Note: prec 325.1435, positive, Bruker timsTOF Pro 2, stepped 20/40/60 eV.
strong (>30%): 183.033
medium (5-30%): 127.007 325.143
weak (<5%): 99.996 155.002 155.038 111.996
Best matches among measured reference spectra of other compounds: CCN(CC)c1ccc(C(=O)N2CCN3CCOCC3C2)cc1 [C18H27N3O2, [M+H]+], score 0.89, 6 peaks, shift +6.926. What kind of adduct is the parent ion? [M+H]+. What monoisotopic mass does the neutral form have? 324.1353. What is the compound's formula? C15H21ClN4O2. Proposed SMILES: CCNc1ncc(C(=O)N2CCCC(NC(C)=O)C2)cc1Cl. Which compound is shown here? N-{1-[5-chloro-6-(ethylamino)pyridine-3-carbonyl]piperidin-3-yl}acetamide.
